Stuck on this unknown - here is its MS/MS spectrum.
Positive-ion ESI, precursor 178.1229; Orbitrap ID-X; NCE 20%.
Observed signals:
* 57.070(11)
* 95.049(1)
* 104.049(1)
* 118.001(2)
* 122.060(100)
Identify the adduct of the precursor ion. [M+H]+
Product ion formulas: 122.060 C7H8NO+, 57.070 C4H9+
Propose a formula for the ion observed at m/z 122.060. C7H8NO+
Which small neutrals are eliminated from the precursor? C4H8 (butene) to 122.060
Molecular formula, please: C11H15NO
Detected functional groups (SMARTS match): benzene ring
Which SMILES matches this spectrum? CC(C)(C)[N+]([O-])=Cc1ccccc1
State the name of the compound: n-tert-butyl-alpha-phenylnitrone
